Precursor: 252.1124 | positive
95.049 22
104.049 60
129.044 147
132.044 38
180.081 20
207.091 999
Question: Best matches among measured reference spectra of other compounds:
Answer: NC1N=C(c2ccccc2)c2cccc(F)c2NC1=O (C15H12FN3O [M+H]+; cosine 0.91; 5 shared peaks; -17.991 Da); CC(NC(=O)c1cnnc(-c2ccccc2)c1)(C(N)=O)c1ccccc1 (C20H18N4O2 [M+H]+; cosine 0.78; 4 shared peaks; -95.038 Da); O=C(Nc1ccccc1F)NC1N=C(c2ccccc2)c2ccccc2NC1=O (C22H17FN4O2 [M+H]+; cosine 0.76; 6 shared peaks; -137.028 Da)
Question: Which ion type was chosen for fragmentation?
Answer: [M+H]+
Question: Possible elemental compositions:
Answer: C10H13F4N3 (+2.2 ppm), C7H14F5N3O (-2.3 ppm), C15H13N3O (-2.9 ppm); 6 CHNOPSFCl formulas within 5 ppm
Question: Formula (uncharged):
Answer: C15H13N3O
Question: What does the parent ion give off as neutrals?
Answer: CH3NO (formamide (or NH3 + CO)) to 207.091
Question: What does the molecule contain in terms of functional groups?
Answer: lactam; primary amine; benzene ring
Question: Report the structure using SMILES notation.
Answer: NC1N=C(c2ccccc2)c2ccccc2NC1=O
Question: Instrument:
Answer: Orbitrap ID-X
Question: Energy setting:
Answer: NCE 60
